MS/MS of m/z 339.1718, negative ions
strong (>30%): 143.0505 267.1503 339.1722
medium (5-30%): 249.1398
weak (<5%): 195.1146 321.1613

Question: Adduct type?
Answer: [M-H]-
Question: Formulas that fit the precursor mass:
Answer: C20H24N2O3 (+1.1 ppm), C16H28F3O2P (+3.5 ppm), C20H24F4 (-6.9 ppm); 42 CHNOPSFCl formulas within 10 ppm
Question: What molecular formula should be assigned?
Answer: C20H24N2O3
Question: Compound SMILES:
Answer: CC(Oc1cccc2ccccc12)C(=O)NC1CCCC(C(N)=O)C1
Question: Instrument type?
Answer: Bruker timsTOF Pro 2
Question: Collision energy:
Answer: 20 eV
Question: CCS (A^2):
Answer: 183.5
